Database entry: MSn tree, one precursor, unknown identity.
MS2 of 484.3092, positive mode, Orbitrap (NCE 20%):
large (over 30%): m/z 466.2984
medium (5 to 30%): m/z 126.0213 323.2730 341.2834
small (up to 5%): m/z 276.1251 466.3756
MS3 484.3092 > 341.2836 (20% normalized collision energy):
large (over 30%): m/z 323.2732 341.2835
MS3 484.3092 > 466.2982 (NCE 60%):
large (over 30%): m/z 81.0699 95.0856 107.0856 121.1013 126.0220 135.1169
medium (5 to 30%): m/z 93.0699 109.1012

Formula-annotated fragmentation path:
C26H46NO5S+ -(C2H9NO4S)-> C24H37O+
C26H46NO5S+ -(H2O)-> C26H44NO4S+
Q: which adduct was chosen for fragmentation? [M+H]+
Candidate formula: C26H45NO5S
NP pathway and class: Terpenoids; Steroids
Propose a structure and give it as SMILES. CC(CCC(=O)NCCS(=O)(=O)O)C1CCC2C3CCC4CC(O)CCC4(C)C3CCC12C
Name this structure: Taurolithocholic acid
